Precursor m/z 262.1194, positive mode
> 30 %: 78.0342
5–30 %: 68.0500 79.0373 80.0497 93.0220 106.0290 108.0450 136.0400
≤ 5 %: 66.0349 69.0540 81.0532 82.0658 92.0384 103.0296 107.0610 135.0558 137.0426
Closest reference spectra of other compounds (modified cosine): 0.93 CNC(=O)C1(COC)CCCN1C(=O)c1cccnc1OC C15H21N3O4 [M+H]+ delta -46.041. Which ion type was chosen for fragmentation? [M+H]+. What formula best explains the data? C13H15N3O3. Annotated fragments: 136.0400 C7H6NO2+, 80.0497 C5H6N+, 78.0342 C5H4N+. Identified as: N-[(3,5-dimethyl-1,2-oxazol-4-yl)methyl]-2-methoxypyridine-3-carboxamide. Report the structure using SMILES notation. COc1ncccc1C(=O)NCc1c(C)noc1C. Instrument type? Bruker timsTOF Pro 2. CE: 60 eV. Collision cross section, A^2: 160.7.
